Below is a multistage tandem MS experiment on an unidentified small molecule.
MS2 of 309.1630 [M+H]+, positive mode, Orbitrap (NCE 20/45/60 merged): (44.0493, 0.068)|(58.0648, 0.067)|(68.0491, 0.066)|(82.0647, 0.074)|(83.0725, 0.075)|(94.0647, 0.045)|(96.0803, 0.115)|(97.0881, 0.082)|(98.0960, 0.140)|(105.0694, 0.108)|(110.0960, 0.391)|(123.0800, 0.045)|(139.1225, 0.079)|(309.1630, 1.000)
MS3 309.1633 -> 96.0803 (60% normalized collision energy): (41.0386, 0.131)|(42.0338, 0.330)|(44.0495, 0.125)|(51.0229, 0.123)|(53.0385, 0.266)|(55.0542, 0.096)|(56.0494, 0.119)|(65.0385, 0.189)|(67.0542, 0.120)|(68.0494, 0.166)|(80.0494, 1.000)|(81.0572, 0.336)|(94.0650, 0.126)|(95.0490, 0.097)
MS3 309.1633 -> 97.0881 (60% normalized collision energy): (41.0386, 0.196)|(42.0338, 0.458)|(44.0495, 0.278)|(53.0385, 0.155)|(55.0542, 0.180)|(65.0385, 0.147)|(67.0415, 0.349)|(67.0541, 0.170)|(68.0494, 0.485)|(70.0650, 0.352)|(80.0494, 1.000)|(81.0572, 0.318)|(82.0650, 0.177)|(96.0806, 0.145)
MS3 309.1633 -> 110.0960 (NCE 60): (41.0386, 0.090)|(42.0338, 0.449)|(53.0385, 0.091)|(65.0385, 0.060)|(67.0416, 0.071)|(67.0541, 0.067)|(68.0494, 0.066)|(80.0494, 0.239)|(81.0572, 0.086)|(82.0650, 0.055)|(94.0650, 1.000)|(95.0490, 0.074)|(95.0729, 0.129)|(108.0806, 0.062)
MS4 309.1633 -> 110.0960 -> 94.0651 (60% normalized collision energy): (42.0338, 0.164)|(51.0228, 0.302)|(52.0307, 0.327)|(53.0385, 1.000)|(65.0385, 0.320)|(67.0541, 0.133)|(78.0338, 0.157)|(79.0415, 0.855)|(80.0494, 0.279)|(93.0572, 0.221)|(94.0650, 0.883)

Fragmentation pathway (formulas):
C16H25N2O2S+ -(C10H15NO2S)-> C6H10N+
C16H25N2O2S+ -(C10H14NO2S)-> C6H11N+
C16H25N2O2S+ -(C9H13NO2S)-> C7H12N+ -(CH4)-> C6H8N+
- What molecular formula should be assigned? C16H24N2O2S
- Identify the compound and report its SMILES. Cc1ccc(S(=O)(=O)N2CC3CCN(C)CC3C2)c(C)c1
